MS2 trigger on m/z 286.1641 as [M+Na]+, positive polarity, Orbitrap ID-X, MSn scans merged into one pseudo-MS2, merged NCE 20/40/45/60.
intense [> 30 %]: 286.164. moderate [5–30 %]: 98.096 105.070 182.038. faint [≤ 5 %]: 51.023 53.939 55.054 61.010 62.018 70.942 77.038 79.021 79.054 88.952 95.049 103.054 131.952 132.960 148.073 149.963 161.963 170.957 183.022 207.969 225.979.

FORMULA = C13H21N5O
FRAGMENTS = 148.073 C7H11NNaO+, 98.096 C6H12N+
SMILES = C1CCCN1C(=O)C1CCN(Cc2cn(C)nn2)C1
